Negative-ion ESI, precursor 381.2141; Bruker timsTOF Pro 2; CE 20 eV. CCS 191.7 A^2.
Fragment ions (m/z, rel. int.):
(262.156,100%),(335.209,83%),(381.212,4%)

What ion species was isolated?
[M+HCOO]-
Theoretical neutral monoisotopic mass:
336.2161
So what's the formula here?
C17H28N4O3
What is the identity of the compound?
2-[1-(3-tert-butyl-1-methyl-1H-pyrazole-4-carbonyl)-3-hydroxypiperidin-3-yl]-N-methylacetamide
Output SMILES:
CNC(=O)CC1(O)CCCN(C(=O)c2cn(C)nc2C(C)(C)C)C1
